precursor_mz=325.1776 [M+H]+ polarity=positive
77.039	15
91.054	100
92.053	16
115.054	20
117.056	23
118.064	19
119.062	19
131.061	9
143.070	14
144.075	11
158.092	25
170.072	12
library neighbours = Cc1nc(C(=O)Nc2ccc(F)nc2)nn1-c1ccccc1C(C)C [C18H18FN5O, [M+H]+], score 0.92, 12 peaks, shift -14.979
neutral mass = 324.1699
formula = C17H20N6O
fragments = 170.072 C10H8N3+, 91.054 C7H7+, 77.039 C6H5+
diagnostic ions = 91.054 = benzyl/tropylium, 77.039 = phenyl
groups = amide, benzene ring, pyrazole
smiles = c1(C(=O)Nc2cnn(C)c2)nc(C)n(-c2ccccc2C(C)C)n1
instrument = Bruker timsTOF Pro 2
collision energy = 60 eV
ccs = 185.0
